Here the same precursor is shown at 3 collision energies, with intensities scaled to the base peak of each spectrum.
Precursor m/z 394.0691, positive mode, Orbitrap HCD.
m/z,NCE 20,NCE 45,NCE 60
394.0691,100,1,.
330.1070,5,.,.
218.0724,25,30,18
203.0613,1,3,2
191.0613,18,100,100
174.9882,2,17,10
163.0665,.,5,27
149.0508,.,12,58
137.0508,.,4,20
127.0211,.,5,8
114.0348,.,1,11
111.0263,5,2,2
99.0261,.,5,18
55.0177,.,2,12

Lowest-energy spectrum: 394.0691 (C17H17FN3O3S2+) on top. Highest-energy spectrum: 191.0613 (C10H8FN2O+) on top.
Question: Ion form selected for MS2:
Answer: [M+H]+
Question: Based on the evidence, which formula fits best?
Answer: C17H16FN3O3S2
Question: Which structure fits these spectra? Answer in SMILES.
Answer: CCc1ccc(S(=O)(=O)N2CCc3nc4ccc(F)cn4c(=O)c3C2)s1
